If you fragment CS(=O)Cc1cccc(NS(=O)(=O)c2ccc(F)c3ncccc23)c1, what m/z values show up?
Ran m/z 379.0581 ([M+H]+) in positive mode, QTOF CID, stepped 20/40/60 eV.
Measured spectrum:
106.0654 : 10, 147.0484 : 57, 224.0861 : 8, 231.0917 : 8, 236.0785 : 9, 249.0821 : 18, 250.0899 : 52, 251.0978 : 100, 315.0595 : 6, 316.0679 : 96, 318.0663 : 7, 379.0585 : 25
